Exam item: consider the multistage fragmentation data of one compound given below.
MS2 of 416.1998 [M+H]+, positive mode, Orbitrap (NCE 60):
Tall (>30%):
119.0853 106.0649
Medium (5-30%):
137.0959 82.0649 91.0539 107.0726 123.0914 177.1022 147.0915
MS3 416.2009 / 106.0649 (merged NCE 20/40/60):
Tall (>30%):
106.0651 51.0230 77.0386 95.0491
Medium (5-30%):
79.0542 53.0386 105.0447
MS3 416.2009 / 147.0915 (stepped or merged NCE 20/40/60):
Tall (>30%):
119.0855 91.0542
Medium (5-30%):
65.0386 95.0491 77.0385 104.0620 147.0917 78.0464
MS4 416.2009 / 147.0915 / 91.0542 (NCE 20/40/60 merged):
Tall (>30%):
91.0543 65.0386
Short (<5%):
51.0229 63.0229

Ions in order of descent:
C22H30N3O3S+, minus C15H22N2O3S gives C7H8N+
C22H30N3O3S+, minus C13H19NO3S gives C9H11N2+, minus C2H4N2 gives C7H7+
From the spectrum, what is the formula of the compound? C22H29N3O3S. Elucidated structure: Cc1cc(C)c(S(=O)(=O)N2CCC(C(=O)NCc3ccc(C)nc3)CC2)c(C)c1.
